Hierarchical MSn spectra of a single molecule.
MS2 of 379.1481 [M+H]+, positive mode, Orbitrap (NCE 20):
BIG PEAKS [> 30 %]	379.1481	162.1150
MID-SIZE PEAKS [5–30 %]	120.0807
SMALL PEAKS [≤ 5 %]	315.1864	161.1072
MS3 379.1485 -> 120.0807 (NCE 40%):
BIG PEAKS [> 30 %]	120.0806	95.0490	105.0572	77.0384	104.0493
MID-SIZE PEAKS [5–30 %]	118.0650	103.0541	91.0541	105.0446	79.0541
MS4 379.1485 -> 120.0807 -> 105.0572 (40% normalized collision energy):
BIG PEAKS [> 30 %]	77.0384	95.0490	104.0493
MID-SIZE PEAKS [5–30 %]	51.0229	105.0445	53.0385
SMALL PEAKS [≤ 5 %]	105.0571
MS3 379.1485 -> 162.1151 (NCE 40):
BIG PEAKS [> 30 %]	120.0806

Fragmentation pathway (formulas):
C19H24FN2O3S+ -(C11H14FNO3S)-> C8H10N+ -(CH3)-> C7H7N+
C19H24FN2O3S+ -(C9H10FO3S)-> C10H14N2+
1. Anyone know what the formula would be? C19H23FN2O3S
2. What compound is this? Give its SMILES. O=S(=O)(CCCOc1ccc(F)cc1)N1CCN(c2ccccc2)CC1
